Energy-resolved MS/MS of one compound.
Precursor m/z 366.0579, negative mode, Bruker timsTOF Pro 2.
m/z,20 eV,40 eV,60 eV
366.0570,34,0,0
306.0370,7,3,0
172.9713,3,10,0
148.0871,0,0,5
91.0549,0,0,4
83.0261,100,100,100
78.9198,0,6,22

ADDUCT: [M-H]-
FRAGMENTS: 172.9713 C5H6BrN2-; 83.0261 C3H3N2O-; 78.9198 Br-
FORMULA: C14H18BrN5O2
SMILES: n1c(C(C)(NC(=O)c2[nH]nc(CC)c2Br)C2CC2)noc1C
